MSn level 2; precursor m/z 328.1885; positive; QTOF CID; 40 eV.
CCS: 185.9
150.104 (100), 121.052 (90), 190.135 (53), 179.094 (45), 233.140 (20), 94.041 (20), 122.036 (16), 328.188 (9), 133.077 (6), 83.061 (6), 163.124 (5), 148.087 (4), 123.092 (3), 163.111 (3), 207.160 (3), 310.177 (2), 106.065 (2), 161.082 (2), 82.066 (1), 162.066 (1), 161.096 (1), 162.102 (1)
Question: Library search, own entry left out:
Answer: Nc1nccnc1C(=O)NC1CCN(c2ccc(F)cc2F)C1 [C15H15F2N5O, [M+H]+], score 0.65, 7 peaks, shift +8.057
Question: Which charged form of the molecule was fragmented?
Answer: [M+H]+
Question: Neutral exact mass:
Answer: 327.1808
Question: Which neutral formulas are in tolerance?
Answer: C18H24F3NO (+0.7 ppm), C16H21N7O (+1.4 ppm), C14H26N5O2P (-3.6 ppm), C15H28F3NOS (-9.6 ppm); 31 CHNOPSFCl formulas within 10 ppm
Question: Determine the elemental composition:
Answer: C16H21N7O
Question: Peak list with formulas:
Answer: 233.140 C12H17N4O+, 190.135 C11H16N3+, 179.094 C8H11N4O+, 150.104 C8H12N3+, 121.052 C5H5N4+
Question: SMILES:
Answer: Cc1cc(NCC(C)NC(=O)c2nccnc2N)nc(C2CC2)n1
